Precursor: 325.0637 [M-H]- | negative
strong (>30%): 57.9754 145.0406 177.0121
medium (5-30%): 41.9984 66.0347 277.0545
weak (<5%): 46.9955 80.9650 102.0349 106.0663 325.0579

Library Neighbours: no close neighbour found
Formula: C17H14N2O3S
Fragments: 177.0121 C8H5N2OS-; 145.0406 C8H5N2O-
Smiles: Cc1ccc(O)c(C(=O)CSc2nnc(-c3ccccc3)o2)c1
Instrument: Orbitrap ID-X, MSn scans merged into one pseudo-MS2
Collision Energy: stepped or merged NCE 20/30/40/60
